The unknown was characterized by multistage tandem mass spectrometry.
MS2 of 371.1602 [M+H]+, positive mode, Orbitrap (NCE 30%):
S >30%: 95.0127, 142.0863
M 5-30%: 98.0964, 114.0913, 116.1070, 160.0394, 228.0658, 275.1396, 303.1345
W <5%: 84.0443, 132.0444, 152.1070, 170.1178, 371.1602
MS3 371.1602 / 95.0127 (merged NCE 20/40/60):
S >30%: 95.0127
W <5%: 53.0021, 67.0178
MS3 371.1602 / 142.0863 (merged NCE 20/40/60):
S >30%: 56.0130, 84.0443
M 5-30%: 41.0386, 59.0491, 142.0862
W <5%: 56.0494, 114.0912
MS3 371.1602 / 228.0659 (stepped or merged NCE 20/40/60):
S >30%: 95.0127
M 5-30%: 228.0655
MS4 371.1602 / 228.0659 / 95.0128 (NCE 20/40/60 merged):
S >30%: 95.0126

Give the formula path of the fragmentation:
C20H23N2O5+, minus C15H20N2O3 gives C5H3O2+
C20H23N2O5+, minus C13H11NO3 gives C7H12NO2+
C20H23N2O5+, minus C7H13NO2 gives C13H10NO3+, minus C8H7NO gives C5H3O2+
Empirical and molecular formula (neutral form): C20H22N2O5. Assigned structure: CC1CN(C(=O)C2CN(C(=O)c3ccco3)c3ccccc3O2)CC(C)O1.
